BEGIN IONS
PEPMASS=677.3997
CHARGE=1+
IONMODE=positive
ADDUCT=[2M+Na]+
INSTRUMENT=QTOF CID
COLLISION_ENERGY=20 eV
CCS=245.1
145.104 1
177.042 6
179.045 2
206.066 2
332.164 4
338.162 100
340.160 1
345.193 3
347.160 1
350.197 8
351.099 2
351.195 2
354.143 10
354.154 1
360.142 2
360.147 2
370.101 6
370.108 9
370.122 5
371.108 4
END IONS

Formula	C18H25N5O
Smiles	N#Cc1ccc(N2CCC(NC(=O)N3CCCCCC3)CC2)nc1
